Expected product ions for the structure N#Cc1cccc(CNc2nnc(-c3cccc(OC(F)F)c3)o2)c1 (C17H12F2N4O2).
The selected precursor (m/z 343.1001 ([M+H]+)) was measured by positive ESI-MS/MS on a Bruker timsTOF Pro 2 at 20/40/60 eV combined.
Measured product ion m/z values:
m=75.0230 h=4 C6H3+; m=89.0387 h=22 C7H5+; m=90.0340 h=2; m=95.0293 h=15 C6H4F+; m=116.0499 h=100 C8H6N+; m=143.0312 h=4 C7H5F2O+; m=185.0528 h=9 C8H7F2N2O+; m=343.1002 h=40 C17H13F2N4O2+
CCS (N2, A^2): 186.5
